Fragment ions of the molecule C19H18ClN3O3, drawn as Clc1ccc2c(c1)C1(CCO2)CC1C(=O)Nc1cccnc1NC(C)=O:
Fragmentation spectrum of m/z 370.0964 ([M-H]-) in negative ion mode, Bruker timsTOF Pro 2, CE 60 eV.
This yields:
|| Product m/z || Int. ||
|| 108.0570 || 999 ||
|| 131.0495 || 24 ||
|| 132.0559 || 46 ||
|| 134.0362 || 108 ||
|| 191.0273 || 93 ||
|| 193.0425 || 232 ||
Collision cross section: 189.6
